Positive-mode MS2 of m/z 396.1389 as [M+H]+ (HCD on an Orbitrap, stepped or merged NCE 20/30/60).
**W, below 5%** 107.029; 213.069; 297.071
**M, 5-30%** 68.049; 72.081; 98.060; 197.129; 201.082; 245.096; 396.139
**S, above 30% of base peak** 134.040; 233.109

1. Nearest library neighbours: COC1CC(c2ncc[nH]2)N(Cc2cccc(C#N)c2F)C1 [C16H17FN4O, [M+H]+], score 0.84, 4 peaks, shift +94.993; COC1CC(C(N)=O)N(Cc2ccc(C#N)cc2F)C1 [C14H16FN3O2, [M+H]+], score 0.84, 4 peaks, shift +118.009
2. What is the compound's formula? C18H22FN3O4S
3. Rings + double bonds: 9
4. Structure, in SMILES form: COC1CC(C(=O)N2CCCC2)N(S(=O)(=O)Cc2cc(C#N)ccc2F)C1
